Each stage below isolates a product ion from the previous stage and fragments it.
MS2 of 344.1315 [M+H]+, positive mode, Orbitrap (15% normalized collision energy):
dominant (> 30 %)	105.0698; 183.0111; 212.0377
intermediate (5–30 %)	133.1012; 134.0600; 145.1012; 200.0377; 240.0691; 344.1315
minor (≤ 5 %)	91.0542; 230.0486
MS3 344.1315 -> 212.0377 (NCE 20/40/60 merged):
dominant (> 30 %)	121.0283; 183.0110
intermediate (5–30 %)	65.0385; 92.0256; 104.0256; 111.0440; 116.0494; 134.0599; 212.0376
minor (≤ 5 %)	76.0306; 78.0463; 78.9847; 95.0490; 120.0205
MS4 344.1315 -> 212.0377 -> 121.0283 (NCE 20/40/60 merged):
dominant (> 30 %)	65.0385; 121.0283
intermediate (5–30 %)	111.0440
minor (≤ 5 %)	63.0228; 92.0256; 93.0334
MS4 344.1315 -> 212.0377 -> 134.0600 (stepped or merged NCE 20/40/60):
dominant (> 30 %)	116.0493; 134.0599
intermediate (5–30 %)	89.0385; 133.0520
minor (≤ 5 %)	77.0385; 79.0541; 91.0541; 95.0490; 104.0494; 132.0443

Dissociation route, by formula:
C19H22NO3S+ -(C10H12)-> C9H10NO3S+ -(CH2O2S)-> C8H8NO+
State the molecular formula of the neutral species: C19H21NO3S
Structure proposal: CC1(C)CN(C(=O)c2ccc(S(C)(=O)=O)cc2)C1c1ccccc1
